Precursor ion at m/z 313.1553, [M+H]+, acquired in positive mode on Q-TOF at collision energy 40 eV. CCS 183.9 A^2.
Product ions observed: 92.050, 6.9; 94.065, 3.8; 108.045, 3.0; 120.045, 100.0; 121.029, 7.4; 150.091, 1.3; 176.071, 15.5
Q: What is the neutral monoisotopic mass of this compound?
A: 312.1474
Q: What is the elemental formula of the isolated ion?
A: C18H21N2O3+
Q: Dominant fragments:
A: 176.071 C10H10NO2+, 121.029 C7H5O2+, 120.045 C7H6NO+, 94.065 C6H8N+, 92.050 C6H6N+
Q: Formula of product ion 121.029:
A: C7H5O2+
Q: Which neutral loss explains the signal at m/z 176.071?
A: C8H11NO
Q: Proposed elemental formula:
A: C18H20N2O3
Q: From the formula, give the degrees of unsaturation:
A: 10
Q: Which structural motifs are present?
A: amide, benzene ring
Q: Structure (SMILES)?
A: CCOc1ccc(NC(=O)c2ccc(NC(=O)CC)cc2)cc1
